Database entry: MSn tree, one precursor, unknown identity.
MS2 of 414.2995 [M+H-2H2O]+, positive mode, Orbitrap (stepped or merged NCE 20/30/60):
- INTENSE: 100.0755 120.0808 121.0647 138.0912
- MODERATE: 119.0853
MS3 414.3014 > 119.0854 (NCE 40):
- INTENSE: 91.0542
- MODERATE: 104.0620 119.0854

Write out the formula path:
C26H40NO3+ -(C17H29NO3)-> C9H11+
What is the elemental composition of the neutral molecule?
C26H43NO5
Predicted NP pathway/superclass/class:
Terpenoids; Steroids; Cholane steroids
Name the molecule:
Glycodeoxycholic acid
Candidate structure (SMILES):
CC(CCC(=O)NCC(=O)O)C1CCC2C3CCC4CC(O)CCC4(C)C3CC(O)C12C
